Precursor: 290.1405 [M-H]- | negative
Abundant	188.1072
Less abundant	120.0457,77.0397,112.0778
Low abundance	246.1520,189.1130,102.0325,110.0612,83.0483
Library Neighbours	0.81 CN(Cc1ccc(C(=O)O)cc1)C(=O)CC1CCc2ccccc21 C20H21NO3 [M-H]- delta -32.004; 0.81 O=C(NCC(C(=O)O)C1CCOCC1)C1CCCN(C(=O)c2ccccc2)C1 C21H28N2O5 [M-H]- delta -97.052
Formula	C16H21NO4
Smiles	CCOCC1CCCN(C(=O)c2ccc(C(=O)O)cc2)C1
Name	4-[3-(ethoxymethyl)piperidine-1-carbonyl]benzoic acid
Instrument	Bruker timsTOF Pro 2
Collision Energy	40 eV
Ccs	180.7
